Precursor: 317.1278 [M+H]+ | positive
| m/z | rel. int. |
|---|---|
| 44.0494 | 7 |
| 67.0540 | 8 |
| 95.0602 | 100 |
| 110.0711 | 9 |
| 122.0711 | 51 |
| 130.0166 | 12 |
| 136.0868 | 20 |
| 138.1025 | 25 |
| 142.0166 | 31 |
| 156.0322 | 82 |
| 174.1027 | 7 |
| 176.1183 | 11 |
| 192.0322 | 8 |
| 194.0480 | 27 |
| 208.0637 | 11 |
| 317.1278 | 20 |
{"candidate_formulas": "C15H17ClN6 (+0.6 ppm), C10H22F2N4OS2 (+0.7 ppm), C14H21ClF4O (-3.7 ppm); 25 CHNOPSFCl formulas within 5 ppm", "formula": "C15H17ClN6", "fragments": "194.0480 C9H9ClN3+, 156.0322 C6H7ClN3+, 142.0166 C5H5ClN3+, 138.1025 C7H12N3+, 136.0868 C7H10N3+, 130.0166 C4H5ClN3+, 122.0711 C6H8N3+, 95.0602 C5H7N2+", "smiles": "Cc1ccc(N2CC3CN(c4ncc(Cl)cn4)CC3C2)nn1", "instrument": "Orbitrap ID-X", "collision_energy": "60% (normalized)"}
